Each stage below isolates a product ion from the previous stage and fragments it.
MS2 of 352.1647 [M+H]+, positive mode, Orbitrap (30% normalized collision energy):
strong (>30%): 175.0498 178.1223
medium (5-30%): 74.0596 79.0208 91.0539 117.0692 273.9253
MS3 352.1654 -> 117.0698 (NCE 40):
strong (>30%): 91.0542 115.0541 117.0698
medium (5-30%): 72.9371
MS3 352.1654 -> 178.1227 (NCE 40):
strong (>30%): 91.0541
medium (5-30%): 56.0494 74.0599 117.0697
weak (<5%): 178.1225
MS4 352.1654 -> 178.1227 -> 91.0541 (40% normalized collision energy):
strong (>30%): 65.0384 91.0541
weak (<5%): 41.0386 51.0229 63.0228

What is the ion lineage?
C20H22N3O3+ -(C11H13N3O3)-> C9H9+
C20H22N3O3+ -(C9H6N2O2)-> C11H16NO+ -(C4H9NO)-> C7H7+
Q: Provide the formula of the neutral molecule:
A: C20H21N3O3
Q: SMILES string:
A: Cc1nc2cc(NC(=O)N3CCOC(Cc4ccccc4)C3)ccc2o1
